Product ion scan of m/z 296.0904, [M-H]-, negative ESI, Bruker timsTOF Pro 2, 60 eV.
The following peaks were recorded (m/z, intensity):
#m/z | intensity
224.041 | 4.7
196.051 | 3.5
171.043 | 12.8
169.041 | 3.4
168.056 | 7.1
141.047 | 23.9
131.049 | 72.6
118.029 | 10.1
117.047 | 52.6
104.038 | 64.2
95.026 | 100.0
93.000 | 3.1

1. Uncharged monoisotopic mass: 297.0974
2. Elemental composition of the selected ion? C13H10N7O2-
3. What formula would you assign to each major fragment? 95.026 C4H3N2O-
4. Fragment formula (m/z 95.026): C4H3N2O-
5. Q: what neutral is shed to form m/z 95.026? C9H7N5O
6. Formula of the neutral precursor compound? C13H11N7O2
7. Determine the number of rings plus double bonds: 12
8. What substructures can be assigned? amide; benzene ring
9. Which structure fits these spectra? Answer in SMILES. Cn1nnnc1-c1cccc(NC(=O)c2ccc(=O)[nH]n2)c1
